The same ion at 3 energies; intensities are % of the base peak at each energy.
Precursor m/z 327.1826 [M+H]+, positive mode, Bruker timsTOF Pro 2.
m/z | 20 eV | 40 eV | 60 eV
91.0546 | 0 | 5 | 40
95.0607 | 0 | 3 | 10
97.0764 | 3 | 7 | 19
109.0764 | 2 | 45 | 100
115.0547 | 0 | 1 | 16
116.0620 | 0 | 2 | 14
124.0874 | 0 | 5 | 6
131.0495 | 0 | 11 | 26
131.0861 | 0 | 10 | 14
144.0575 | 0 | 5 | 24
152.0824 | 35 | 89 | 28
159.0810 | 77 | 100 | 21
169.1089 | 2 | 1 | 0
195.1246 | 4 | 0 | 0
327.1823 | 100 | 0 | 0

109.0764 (C6H9N2+) becomes the base peak at high energy, while 327.1823 (C18H23N4O2+) holds that role at low energy.
Q: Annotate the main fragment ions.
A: 159.0810 C11H11O+; 152.0824 C7H10N3O+; 131.0861 C10H11+; 131.0495 C9H7O+; 116.0620 C9H8+; 115.0547 C9H7+; 109.0764 C6H9N2+; 97.0764 C5H9N2+
Q: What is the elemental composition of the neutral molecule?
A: C18H22N4O2
Q: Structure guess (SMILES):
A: Cc1cc(CNC(=O)NC(C)c2oc3ccccc3c2C)n(C)n1
